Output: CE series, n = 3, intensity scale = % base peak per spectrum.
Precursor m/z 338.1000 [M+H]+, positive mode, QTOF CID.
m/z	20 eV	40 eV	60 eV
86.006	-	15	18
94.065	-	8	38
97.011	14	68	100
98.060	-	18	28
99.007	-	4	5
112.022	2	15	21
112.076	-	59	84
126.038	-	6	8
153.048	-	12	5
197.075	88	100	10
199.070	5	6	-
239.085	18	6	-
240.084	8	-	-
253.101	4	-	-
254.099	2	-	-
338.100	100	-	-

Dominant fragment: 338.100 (C15H20N3O2S2+) at low energy, 97.011 (C5H5S+) at high energy.
fragments	239.085 C11H15N2O2S+, 197.075 C9H13N2OS+, 153.048 C7H9N2S+, 112.076 C6H10NO+, 112.022 C5H6NS+, 98.060 C5H8NO+, 97.011 C5H5S+, 94.065 C6H8N+
formula	C15H19N3O2S2
smiles	c1cnc(C2CN(C(C)C(=O)NCc3cccs3)CCO2)s1
